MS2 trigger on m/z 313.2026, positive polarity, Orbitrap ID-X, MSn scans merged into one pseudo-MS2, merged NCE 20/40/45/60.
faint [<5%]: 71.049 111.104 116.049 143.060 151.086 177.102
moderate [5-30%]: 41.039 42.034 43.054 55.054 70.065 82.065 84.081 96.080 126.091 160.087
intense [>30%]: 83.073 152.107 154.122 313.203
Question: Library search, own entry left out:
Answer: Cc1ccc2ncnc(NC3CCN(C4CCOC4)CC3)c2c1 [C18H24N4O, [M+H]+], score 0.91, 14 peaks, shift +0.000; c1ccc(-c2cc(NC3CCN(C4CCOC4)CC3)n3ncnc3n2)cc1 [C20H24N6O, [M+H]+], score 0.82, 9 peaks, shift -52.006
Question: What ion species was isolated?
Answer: [M+NH4]+
Question: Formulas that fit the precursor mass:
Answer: C10H23ClFN7 (+0.1 ppm), C18H21N3O (+1.1 ppm), C8H19F2N9O (+2.4 ppm), C10H25N5O3S (+3.3 ppm); 6 CHNOPSFCl formulas within 5 ppm
Question: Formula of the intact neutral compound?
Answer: C18H21N3O
Question: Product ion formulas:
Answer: 160.087 C9H10N3+; 84.081 C5H10N+; 83.073 C5H9N+
Question: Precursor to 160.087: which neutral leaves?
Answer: C9H15NO
Question: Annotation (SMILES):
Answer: CCc1[nH]ccc1C(=O)N1CCN(C2CC2)c2ccccc21
